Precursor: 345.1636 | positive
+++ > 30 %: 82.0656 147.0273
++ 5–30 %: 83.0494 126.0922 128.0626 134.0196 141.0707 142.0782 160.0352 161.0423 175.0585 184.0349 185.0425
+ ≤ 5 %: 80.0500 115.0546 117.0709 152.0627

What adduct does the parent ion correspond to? [M+H]+. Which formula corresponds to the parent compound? C19H24N2O2S. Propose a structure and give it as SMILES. NC(=O)CC1CCN(C(=O)CCCc2csc3ccccc23)CC1. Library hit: 2-{1-[4-(1-benzothiophen-3-yl)butanoyl]piperidin-4-yl}acetamide. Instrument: Bruker timsTOF Pro 2. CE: 60 eV. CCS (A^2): 177.2.
